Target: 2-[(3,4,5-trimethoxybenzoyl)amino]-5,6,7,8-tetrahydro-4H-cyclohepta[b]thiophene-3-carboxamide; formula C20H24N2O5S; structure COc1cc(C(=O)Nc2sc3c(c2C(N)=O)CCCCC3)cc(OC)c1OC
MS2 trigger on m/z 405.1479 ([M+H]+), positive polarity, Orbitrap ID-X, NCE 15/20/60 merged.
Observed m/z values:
79.0541[0.04], 81.0698[0.02], 109.0647[0.03] <C7H9O+>, 122.0361[0.02] <C7H6O2+>, 124.0518[0.03] <C7H8O2+>, 139.0753[0.08] <C8H11O2+>, 152.0468[0.10] <C8H8O3+>, 167.0704[0.06] <C9H11O3+>, 185.0808[0.05], 195.0652[0.88] <C10H11O4+>, 388.1208[1.00] <C20H22NO5S+>
